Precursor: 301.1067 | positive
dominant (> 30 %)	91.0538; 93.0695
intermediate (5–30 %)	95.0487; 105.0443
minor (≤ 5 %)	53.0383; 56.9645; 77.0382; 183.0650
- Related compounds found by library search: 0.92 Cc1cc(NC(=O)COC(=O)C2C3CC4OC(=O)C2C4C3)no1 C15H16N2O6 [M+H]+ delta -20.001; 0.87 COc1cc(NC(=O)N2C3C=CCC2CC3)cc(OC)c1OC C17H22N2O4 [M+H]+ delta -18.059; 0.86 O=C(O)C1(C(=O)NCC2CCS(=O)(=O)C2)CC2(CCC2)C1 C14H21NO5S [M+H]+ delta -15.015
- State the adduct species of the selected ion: [M+H]+
- Top-ranked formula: C17H16O5
- Assign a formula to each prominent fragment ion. 95.0487 C6H7O+, 93.0695 C7H9+, 91.0538 C7H7+, 77.0382 C6H5+
- Identify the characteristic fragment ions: 77.0382 = phenyl
- Which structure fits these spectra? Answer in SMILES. O(CC(=O)c1ccccc1)C(=O)C1C2CC3OC(=O)C1C3C2
- MS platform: Orbitrap ID-X
- Energy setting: 60% (normalized)
